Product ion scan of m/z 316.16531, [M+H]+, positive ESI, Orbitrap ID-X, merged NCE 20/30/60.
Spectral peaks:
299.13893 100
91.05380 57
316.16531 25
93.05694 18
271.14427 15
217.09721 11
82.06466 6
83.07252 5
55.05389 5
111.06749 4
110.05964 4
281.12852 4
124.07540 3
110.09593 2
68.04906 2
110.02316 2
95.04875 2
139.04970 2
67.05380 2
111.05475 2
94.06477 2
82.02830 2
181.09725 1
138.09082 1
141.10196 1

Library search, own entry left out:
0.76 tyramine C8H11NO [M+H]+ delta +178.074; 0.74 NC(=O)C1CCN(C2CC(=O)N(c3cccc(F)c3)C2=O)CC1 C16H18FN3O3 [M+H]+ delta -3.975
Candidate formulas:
C17H21N3O3 (-0.8 ppm), C12H22ClN7O (+1.9 ppm), C11H22N7O2P (+2.5 ppm), C12H24F3N3OS (-3.8 ppm); 17 CHNOPSFCl formulas within 5 ppm
Neutral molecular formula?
C17H21N3O3
Fragmentation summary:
299.13893 C17H19N2O3+; 271.14427 C16H19N2O2+; 217.09721 C12H13N2O2+; 93.05694 C6H7N+; 91.05380 C7H7+
What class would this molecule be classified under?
Amino acids, peptides, and analogues
What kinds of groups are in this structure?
amide, imide, tertiary amine, benzene ring, piperidine
Which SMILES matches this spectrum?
C1CN(C2CC(=O)N(Cc3ccccc3)C2=O)CCC1C(N)=O
